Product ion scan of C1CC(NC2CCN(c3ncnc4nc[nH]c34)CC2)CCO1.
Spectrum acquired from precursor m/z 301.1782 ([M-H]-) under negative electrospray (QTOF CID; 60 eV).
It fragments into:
strong (>30%): 133.040 146.046 [C6H4N5-]
medium (5-30%): 132.043 134.051 147.056 160.064 [C7H6N5-] 173.069 200.091 301.179 [C15H21N6O-]
weak (<5%): 107.034 199.086 215.104 [C10H11N6-]
